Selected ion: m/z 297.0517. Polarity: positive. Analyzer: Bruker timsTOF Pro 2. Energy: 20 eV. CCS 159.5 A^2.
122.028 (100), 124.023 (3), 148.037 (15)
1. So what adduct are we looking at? [M+H]+
2. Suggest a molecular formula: C10H11F3N2O3S
3. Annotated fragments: 148.037 C6H5F3N+, 122.028 C3H8NO2S+
4. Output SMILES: c1(NC(=O)CNS(=O)(=O)CC)ccc(F)c(F)c1F
